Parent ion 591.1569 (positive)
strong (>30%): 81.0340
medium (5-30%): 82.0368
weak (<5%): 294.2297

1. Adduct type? [2M+H]+
2. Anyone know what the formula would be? C11H13N5O3S
3. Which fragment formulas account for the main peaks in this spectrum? 81.0340 C5H5O+
4. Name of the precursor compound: 1-[2-({4-[(furan-2-yl)methyl]-4H-1,2,4-triazol-3-yl}sulfanyl)acetyl]-3-methylurea
5. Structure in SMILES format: CNC(=O)NC(=O)CSc1nncn1Cc1ccco1
6. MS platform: Bruker timsTOF Pro 2
7. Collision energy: 60 eV
8. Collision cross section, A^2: 228.7
